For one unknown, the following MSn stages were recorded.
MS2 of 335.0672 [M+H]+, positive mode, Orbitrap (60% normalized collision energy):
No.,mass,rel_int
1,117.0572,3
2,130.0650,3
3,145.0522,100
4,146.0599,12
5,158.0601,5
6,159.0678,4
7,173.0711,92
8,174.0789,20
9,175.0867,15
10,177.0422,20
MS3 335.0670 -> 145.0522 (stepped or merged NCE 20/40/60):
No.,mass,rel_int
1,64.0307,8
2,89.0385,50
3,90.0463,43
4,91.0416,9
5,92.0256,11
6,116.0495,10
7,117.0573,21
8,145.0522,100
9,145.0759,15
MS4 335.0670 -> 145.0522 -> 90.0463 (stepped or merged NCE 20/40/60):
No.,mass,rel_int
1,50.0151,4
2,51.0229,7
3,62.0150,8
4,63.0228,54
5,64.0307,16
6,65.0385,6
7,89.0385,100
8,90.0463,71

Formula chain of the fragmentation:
C13H14F3N2O3S+ -(C4H7F3NO2S)-> C9H7NO+ -(C2HNO)-> C7H6+
Which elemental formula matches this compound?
C13H13F3N2O3S
SMILES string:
O=S(=O)(CCC(F)(F)F)NCc1cncc(-c2ccco2)c1
